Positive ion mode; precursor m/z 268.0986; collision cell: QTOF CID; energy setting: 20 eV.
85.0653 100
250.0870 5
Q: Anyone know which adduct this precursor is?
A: [M+H]+
Q: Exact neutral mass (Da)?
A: 267.0907
Q: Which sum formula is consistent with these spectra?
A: C13H14FNO4
Q: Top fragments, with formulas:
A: 250.0870 C13H13FNO3+, 85.0653 C5H9O+
Q: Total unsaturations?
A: 7
Q: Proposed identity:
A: 4-fluoro-3-(oxane-2-amido)benzoic acid
Q: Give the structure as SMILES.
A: O=C(O)c1ccc(F)c(NC(=O)C2CCCCO2)c1
